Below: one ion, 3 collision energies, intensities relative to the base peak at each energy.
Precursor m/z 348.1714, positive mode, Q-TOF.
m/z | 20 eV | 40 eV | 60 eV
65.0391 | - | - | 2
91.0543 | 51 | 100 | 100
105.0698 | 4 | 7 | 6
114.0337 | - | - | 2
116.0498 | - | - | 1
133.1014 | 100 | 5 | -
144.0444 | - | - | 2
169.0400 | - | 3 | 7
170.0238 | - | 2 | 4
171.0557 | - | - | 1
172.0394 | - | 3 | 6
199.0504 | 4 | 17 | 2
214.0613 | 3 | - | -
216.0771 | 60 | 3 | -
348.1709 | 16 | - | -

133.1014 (C10H13+) is most intense at low collision energy but is overtaken by 91.0543 (C7H7+) at high collision energy.
- What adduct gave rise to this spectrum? [M+H]+
- Which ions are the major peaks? 216.0771 C11H10N3O2+; 199.0504 C11H7N2O2+; 133.1014 C10H13+; 91.0543 C7H7+
- What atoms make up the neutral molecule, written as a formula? C21H21N3O2
- Structure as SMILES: o1c2ccccc2c2nc(CNC(c3ccccc3)C(C)C)[nH]c(=O)c12
